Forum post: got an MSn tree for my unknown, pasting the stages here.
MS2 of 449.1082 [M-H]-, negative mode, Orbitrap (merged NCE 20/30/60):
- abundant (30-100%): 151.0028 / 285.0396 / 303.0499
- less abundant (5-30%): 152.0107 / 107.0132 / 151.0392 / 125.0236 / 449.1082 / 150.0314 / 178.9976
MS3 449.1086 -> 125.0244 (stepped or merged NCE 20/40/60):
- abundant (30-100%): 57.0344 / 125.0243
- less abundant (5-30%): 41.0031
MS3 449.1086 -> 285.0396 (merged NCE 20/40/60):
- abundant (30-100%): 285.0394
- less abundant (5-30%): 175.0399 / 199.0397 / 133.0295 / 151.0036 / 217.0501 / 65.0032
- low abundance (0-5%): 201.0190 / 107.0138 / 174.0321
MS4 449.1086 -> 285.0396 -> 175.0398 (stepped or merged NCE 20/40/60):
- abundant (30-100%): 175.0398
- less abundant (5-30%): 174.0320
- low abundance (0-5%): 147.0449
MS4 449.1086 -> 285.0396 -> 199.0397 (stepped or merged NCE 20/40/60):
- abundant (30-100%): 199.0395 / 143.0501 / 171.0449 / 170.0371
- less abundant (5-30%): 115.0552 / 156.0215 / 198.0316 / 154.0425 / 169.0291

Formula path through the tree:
C21H21O11- -(C15H16O8)-> C6H5O3-
C21H21O11- -(C6H12O5)-> C15H9O6- -(C5H2O3)-> C10H7O3-
C21H21O11- -(C6H12O5)-> C15H9O6- -(C3H2O3)-> C12H7O3-
{"formula": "C21H22O11", "class": "Flavonoid glycosides", "smiles": "CC1OC(OC2C(=O)c3c(O)cc(O)cc3OC2c2ccc(O)c(O)c2)C(O)C(O)C1O", "reported_from": "Smilax glabra, Vitis vinifera, Hypericum perforatum, Engelhardia roxburghiana and 18 more"}
